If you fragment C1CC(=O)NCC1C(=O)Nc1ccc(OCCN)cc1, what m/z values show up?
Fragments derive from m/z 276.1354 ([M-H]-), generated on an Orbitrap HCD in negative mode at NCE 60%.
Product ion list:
Low (below 5%): 118.0293 [C7H4NO-] | Mid (5-30%): 78.0344 [C5H4N-], 106.0293 [C6H4NO-], 107.0371 [C6H5NO-] | High (above 30% of base peak): 134.0241 [C7H4NO2-]
